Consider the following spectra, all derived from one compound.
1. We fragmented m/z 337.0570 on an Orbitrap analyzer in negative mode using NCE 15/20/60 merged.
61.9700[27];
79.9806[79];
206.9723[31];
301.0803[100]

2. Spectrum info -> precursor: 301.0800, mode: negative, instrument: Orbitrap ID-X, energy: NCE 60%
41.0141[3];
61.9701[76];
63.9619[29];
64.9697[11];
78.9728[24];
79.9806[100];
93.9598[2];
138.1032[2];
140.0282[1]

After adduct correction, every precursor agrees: 302.0876 from 337.0570 as [M+Cl]-; 302.0873 from 301.0800 as [M-H]-.
Suggest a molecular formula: C11H18N4O2S2. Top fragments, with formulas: from the [M+Cl]- precursor, 301.0803 C11H17N4O2S2-, 79.9806 H2NO2S-, 61.9700 NOS-. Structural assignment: NS(=O)(=O)CC1CCCN(c2nc(C3CC3)ns2)C1.
